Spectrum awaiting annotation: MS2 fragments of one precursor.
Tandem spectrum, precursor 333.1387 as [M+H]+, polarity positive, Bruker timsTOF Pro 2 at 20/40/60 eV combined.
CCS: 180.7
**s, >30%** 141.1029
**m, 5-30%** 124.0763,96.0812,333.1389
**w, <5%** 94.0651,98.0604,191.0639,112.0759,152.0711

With [M+H]+ as the ion type, we get M = 333.1387 - 1.0073 = 332.1314.
The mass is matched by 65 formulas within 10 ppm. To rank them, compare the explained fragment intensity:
C13H21FN4O3S -1.3 ppm, 100%
C16H20N4O2S +2.2 ppm, 100%
C13H19ClF2N6 -4.1 ppm, 100%
C11H21ClN8S +4.8 ppm, 100%
C13H18F2N4O4 +5.5 ppm, 100%
Coverage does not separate C16H20N4O2S from C13H19ClF2N6; the formula is C16H20N4O2S (+2.2 ppm, RDBE 9).
MS2 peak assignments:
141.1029 C7H13N2O+, loss of C9H8N2OS
124.0763 C7H10NO+, loss of C9H11N3OS
96.0812 C6H10N+, loss of C10H11N3O2S
Assign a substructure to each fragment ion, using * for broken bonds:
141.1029 *C(C)N1CCC(C(N)=O)C1
96.0812 *C1CCN(C(*)C)C1
Spectrum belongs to 1-[1-({3-cyano-4H,5H,6H-cyclopenta[b]thiophen-2-yl}carbamoyl)ethyl]pyrrolidine-3-carboxamide (C16H20N4O2S); structure given as CC(C(=O)Nc1sc2c(c1C#N)CCC2)N1CCC(C(N)=O)C1.
